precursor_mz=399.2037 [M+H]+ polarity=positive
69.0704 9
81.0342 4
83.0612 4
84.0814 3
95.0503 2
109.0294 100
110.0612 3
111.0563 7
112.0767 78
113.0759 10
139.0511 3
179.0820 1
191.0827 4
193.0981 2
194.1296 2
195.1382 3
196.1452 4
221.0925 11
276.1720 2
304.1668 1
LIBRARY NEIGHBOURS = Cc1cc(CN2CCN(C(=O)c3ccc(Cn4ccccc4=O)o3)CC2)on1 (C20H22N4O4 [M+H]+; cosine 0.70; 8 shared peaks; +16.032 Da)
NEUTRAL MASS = 398.1954
FORMULA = C21H26N4O4
GROUPS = amide, urea, pyridine, piperidine, piperazine, furan
SMILES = c1(C(=O)N2CCN(C(=O)N3CCCCC3)CC2)ccc(Cn2ccccc2=O)o1
NAME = 1-({5-[4-(piperidine-1-carbonyl)piperazine-1-carbonyl]furan-2-yl}methyl)-1,2-dihydropyridin-2-one
INSTRUMENT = Bruker timsTOF Pro 2
COLLISION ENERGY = 40 eV
CCS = 189.0
